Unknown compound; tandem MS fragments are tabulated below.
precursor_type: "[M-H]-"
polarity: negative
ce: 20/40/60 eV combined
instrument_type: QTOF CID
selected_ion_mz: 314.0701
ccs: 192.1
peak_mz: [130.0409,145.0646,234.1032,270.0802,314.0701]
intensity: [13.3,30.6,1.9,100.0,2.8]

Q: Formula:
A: C16H14ClN3O2
Q: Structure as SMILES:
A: Cc1cc(C(=O)O)c2c(C)nn(Cc3ccc(Cl)cc3)c2n1
